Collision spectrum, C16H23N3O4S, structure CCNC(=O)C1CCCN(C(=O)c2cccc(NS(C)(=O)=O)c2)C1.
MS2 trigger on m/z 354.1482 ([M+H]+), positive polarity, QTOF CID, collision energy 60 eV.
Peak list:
79.0535 / 4, 80.0505 / 12, 90.0339 / 9, 91.0421 / 100, 92.0265 / 4, 92.0505 / 22, 105.0572 / 9, 106.0280 / 6, 106.0660 / 3, 108.0447 / 33, 119.0373 / 77, 120.0450 / 7, 165.0389 / 5, 170.0266 / 2, 198.0218 / 53, 202.1084 / 4
